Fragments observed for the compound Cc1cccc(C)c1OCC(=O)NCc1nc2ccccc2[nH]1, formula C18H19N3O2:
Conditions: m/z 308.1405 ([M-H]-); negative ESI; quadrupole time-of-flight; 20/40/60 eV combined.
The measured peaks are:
BIG PEAKS (above 30% of base peak):
121.0662, 308.1404, 178.0878
MID-SIZE PEAKS (5-30%):
146.0729, 186.0673, 117.0460, 144.0569, 130.0538
